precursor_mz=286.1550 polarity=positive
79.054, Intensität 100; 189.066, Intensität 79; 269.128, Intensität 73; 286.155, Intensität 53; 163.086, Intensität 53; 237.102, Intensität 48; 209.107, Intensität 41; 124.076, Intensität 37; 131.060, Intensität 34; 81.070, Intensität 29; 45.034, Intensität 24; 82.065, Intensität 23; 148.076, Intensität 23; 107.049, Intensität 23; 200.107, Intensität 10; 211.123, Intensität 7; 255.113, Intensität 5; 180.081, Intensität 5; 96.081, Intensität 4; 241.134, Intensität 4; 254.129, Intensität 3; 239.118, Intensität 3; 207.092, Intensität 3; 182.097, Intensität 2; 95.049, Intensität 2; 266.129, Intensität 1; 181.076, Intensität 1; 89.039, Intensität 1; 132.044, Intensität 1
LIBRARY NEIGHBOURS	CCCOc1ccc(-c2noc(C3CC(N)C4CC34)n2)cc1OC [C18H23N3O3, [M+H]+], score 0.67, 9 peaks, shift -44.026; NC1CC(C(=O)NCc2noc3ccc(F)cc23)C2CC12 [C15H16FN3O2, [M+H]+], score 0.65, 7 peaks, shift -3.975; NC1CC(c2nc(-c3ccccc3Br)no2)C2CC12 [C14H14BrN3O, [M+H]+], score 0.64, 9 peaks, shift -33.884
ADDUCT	[M+H]+
NEUTRAL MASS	285.1477
CANDIDATE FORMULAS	C16H19N3O2 (0.0 ppm), C8H21ClFN7O (-1.0 ppm), C13H20FN3O3 (-4.0 ppm); 11 CHNOPSFCl formulas within 5 ppm
FORMULA	C16H19N3O2
PRECURSOR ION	C16H20N3O2+
GROUPS	methoxy; primary amine; benzene ring
SMILES	COCc1ccc(-c2noc(C3CC(N)C4CC34)n2)cc1
INSTRUMENT	Orbitrap ID-X
COLLISION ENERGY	NCE 20
